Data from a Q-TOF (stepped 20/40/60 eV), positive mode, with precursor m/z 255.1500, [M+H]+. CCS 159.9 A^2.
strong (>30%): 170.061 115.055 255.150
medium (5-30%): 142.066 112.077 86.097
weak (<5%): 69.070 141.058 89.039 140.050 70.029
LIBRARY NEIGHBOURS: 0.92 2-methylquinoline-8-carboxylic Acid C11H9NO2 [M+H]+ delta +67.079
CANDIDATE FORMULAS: C16H18N2O (+3.2 ppm), C14H23O2P (-3.3 ppm), C6H16F2N8O (+4.8 ppm), C9H15FN8 (+9.3 ppm); 13 CHNOPSFCl formulas within 10 ppm
FORMULA: C16H18N2O
GROUPS: amide, benzene ring
SMILES: CCC1CN(C(=O)c2c[nH]cc2-c2ccccc2)C1
